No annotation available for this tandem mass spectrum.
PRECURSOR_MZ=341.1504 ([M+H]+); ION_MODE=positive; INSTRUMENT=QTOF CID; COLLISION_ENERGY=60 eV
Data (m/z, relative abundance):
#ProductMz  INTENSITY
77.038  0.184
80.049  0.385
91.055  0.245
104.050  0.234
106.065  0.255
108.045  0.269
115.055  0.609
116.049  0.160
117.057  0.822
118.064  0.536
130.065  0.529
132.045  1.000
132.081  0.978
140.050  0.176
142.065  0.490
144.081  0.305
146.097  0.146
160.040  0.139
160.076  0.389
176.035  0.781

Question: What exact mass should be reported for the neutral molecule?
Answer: 340.1423
Question: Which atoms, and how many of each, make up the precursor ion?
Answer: C19H21N2O4+
Question: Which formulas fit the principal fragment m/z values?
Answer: 160.076 C10H10NO+, 142.065 C10H8N+, 132.081 C9H10N+, 132.045 C8H6NO+, 130.065 C9H8N+, 118.064 C8H8N+, 117.057 C8H7N+, 115.055 C9H7+
Question: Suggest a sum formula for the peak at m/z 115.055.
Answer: C9H7+
Question: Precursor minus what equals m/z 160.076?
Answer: C9H11NO3
Question: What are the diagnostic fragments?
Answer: 91.055 = benzyl/tropylium
Question: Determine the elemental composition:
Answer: C19H20N2O4
Question: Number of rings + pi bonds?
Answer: 11
Question: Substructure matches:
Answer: ester; amide; benzene ring
Question: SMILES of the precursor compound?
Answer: CCOC(=O)c1ccc2c(c1)CCCN2C(=O)c1cc(C2CC2)no1
